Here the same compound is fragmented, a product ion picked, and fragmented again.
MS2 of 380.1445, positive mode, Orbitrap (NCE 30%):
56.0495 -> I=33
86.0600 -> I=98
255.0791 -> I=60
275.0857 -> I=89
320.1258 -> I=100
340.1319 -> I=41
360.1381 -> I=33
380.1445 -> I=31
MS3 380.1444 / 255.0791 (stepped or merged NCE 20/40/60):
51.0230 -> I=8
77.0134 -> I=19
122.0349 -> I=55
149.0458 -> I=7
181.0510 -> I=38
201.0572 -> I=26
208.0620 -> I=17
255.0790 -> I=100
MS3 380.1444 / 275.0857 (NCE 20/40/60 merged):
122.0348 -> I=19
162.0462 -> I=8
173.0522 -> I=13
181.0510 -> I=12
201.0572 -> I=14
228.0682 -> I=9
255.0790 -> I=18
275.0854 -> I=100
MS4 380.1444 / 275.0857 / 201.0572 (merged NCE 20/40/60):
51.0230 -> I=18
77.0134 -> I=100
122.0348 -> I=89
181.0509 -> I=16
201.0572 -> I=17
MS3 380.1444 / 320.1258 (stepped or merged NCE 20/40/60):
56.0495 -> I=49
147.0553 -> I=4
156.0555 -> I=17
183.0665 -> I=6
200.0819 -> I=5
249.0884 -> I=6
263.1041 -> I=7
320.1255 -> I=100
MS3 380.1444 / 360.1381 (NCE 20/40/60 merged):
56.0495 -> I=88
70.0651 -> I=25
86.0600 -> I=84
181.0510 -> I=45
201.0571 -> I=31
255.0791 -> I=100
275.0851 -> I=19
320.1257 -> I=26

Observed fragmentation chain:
C16H17F3N7O+, minus C4H9F2NO gives C12H8FN6+
C16H17F3N7O+, minus C4H8FNO gives C12H9F2N6+
C16H17F3N7O+, minus F3H3 gives C16H14N7O+
C16H17F3N7O+, minus FH gives C16H16F2N7O+
1. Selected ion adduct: [M+H]+
2. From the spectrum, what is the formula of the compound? C16H16F3N7O
3. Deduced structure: O1CCNCC1CNc1cc(Nc2cnc(C#N)cn2)ncc1C(F)(F)F
